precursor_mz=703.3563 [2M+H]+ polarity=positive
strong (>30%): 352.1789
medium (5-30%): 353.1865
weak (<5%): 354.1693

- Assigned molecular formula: C16H25N5O2S
- Exercise: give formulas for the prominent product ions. 352.1789 C16H26N5O2S+
- Instrument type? Bruker timsTOF Pro 2
- Which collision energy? 20 eV
- Collision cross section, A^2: 265.4
